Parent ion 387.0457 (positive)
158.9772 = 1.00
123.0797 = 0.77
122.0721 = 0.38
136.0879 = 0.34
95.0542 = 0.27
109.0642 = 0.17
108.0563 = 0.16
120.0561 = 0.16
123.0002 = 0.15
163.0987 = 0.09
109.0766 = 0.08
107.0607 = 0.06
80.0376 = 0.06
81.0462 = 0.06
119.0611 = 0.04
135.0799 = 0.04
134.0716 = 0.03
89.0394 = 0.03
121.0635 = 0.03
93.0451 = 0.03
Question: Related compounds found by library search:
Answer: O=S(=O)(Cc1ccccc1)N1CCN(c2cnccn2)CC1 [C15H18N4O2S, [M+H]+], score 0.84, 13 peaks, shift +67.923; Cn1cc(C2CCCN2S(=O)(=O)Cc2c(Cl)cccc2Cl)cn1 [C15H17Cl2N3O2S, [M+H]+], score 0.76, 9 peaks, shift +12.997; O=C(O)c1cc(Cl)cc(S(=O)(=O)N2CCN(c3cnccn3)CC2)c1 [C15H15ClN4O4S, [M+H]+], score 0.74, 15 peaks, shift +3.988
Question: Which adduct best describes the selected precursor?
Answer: [M+H]+
Question: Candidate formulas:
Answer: C15H16Cl2N4O2S (+3.4 ppm), C11H19F4O4PS2 (-3.7 ppm), C14H2F4N10 (-4.1 ppm), C15H15ClF4O3S (+4.6 ppm); 226 CHNOPSFCl formulas within 10 ppm
Question: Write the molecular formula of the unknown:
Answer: C15H16Cl2N4O2S
Question: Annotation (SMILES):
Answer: O=S(=O)(Cc1c(Cl)cccc1Cl)N1CCN(c2cnccn2)CC1
Question: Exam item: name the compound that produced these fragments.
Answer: 2-{4-[(2,6-dichlorophenyl)methanesulfonyl]piperazin-1-yl}pyrazine
Question: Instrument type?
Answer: Bruker timsTOF Pro 2
Question: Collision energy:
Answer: 60 eV
Question: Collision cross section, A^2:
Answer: 179.3
